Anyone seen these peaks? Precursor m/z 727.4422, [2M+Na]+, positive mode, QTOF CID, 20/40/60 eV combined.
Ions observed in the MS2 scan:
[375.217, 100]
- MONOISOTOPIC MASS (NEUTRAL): 352.2263
- Give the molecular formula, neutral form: C21H28N4O
